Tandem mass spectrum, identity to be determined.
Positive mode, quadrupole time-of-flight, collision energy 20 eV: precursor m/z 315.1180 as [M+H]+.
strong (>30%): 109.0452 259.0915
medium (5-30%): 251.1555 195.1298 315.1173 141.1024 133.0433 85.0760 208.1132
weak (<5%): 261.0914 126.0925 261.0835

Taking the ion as [M+H]+, the neutral mass is 315.1180 - 1.0073 = 314.1107 Da.
How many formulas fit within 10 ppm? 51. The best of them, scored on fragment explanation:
C12H13F3N6O +1.4 ppm, 74%
C14H19FN2O3S +2.2 ppm, 99%
C15H12F2N6 +5.0 ppm, 64%
C8H20FN6O2PS +5.5 ppm, 98%
Fragment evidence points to C14H19FN2O3S; deviation +2.2 ppm, 6 rings plus double bonds.
Fragment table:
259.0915 C11H16FN2O2S+, loss of C3H4O
141.1024 C7H13N2O+, loss of C7H7FO2S
133.0433 C4H9N2OS+, loss of C10H11FO2
109.0452 C7H6F+, loss of C7H14N2O3S; fluorobenzyl
85.0760 C4H9N2+, loss of C10H11FO3S
Substructure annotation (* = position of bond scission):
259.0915 *N1CCN(S(=O)(=O)Cc2cccc(F)c2)CC1
141.1024 *N1CCN(C(=O)CC)CC1
109.0452 *Cc1cccc(F)c1
85.0760 *N1CCN(*)CC1
Conclusion: 1-{4-[(3-fluorophenyl)methanesulfonyl]piperazin-1-yl}propan-1-one, C14H19FN2O3S, CCC(=O)N1CCN(S(=O)(=O)Cc2cccc(F)c2)CC1.
